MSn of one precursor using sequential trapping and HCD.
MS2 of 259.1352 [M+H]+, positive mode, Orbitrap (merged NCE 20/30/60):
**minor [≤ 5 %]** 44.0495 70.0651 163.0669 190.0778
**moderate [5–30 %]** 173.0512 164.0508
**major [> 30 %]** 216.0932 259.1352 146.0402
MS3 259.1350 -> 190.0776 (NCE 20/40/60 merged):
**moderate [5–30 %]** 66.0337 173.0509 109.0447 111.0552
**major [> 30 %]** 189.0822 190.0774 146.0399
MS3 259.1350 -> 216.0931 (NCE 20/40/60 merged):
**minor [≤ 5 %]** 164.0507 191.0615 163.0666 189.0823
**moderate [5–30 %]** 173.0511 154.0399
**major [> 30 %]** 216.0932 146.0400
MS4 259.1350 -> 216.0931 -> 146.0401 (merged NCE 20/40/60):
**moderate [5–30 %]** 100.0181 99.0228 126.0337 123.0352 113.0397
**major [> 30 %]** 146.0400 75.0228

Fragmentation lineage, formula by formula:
C14H16FN4+ -(C4H7N)-> C10H9FN3+
C14H16FN4+ -(C2H5N)-> C12H11FN3+
{"formula": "C14H15FN4", "smiles": "Fc1ccc(-c2cncc(N3CCNCC3)n2)cc1"}
